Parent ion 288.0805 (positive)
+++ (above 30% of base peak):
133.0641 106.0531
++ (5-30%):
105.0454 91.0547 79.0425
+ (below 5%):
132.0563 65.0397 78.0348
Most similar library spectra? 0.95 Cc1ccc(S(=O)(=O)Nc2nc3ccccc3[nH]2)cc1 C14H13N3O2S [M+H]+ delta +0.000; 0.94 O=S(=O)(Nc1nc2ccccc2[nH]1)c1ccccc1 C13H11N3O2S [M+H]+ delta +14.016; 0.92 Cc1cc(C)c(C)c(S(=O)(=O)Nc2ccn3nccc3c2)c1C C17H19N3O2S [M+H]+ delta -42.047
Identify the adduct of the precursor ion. [M+H]+
Mass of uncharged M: 287.0728
Formulas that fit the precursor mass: C14H13N3O2S (+1.3 ppm), C12H18NO3PS (-4.5 ppm), C13H18ClNO2S (-5.1 ppm), C6H18ClN7S2 (-7.5 ppm), C16H11F2NO2 (-8.9 ppm); 42 CHNOPSFCl formulas within 10 ppm
Which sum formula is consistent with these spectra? C14H13N3O2S
Interpreted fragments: 132.0563 C7H6N3+, 91.0547 C7H7+
Predicted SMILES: Cc1ccccc1S(=O)(=O)Nc1nc2ccccc2[nH]1
MS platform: Bruker timsTOF Pro 2
Energy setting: 60 eV
CCS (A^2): 160.4
